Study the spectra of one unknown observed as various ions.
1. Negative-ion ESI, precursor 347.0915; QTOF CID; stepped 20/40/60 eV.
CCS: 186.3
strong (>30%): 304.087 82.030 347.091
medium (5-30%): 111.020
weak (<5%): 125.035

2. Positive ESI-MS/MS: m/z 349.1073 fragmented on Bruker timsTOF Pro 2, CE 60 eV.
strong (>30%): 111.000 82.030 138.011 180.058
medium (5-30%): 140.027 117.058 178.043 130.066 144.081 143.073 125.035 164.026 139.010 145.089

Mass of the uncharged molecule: 348.0988 from 347.0915 as [M-H]-; 348.1000 from 349.1073 as [M+H]+.
formula	C16H17ClN4O3
fragments	from the [M-H]- precursor, 125.035 C5H5N2O2-, 111.020 C4H3N2O2-, 82.030 C4H4NO-
smiles	N(C(=O)Cn1ccc(=O)[nH]c1=O)C1CCN(c2cccc(Cl)c2)C1
name	N-[1-(3-chlorophenyl)pyrrolidin-3-yl]-2-(2,4-dioxo-1,2,3,4-tetrahydropyrimidin-1-yl)acetamide
